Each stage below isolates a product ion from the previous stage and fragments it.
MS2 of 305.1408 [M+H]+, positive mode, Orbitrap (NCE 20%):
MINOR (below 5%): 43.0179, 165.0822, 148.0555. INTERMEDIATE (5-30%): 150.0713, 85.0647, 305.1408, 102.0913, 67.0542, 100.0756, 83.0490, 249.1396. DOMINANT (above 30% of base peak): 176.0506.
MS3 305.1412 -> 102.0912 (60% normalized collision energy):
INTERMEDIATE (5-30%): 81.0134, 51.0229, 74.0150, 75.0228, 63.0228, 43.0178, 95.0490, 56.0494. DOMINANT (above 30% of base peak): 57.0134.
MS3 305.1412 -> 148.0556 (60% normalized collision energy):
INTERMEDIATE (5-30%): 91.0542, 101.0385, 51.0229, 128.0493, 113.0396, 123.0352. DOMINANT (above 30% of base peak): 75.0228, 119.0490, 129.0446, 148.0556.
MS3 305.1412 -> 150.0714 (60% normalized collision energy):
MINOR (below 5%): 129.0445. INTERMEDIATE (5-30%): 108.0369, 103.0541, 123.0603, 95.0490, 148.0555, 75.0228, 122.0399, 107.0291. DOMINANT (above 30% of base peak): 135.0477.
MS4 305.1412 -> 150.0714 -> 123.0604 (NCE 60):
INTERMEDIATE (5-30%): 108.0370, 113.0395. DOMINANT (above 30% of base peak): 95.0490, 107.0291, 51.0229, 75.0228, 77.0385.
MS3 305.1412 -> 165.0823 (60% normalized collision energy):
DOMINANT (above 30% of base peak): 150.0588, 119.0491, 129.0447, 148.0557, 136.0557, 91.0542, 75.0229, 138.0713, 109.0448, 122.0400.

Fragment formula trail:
C15H18FN4O2+ -(C10H6FN3O)-> C5H12NO+
Q: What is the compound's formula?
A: C15H17FN4O2
Q: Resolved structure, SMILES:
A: Cc1cc(F)ccc1-n1cc(C(=O)NCC2CCCO2)nn1
